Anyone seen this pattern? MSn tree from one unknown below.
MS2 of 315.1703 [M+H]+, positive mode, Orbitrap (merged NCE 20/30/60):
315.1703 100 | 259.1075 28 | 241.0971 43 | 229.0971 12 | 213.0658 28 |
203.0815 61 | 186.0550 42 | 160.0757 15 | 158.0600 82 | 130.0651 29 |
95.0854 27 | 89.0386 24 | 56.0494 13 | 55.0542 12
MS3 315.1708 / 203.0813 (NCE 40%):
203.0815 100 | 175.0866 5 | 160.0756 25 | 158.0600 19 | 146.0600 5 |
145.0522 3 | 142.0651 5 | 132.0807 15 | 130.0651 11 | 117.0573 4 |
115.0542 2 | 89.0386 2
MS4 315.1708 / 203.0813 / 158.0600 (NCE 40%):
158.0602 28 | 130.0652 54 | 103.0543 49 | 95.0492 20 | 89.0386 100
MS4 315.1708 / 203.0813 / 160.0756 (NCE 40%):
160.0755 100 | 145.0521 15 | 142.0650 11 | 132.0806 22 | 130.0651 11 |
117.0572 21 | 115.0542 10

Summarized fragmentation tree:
C18H23N2O3+, minus C7H12O gives C11H11N2O2+, minus CH3NO gives C10H8NO+
C18H23N2O3+, minus C7H12O gives C11H11N2O2+, minus CHNO gives C10H10NO+
- Which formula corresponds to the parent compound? C18H22N2O3
- Connectivity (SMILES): Cn1c(=O)cc(C(=O)NC2CCOC(C)(C)C2)c2ccccc21
